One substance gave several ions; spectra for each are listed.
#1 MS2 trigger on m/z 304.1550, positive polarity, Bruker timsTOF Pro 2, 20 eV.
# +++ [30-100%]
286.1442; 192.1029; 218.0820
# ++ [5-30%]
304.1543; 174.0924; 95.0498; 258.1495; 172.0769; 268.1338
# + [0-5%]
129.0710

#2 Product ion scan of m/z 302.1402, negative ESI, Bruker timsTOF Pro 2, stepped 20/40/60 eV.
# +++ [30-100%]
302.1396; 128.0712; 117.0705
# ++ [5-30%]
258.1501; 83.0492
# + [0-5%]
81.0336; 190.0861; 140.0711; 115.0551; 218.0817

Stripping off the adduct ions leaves 303.1477 from 304.1550 as [M+H]+, 303.1475 from 302.1402 as [M-H]-.
Top-ranked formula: C17H21NO4. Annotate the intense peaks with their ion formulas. from the [M+H]+ precursor, 286.1442 C17H20NO3+; 218.0820 C12H12NO3+; 192.1029 C11H14NO2+; 174.0924 C11H12NO+; 95.0498 C6H7O+. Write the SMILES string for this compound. OC(=O)C1CN(C(=O)C2(O)CCCC2)CC1c1ccccc1.
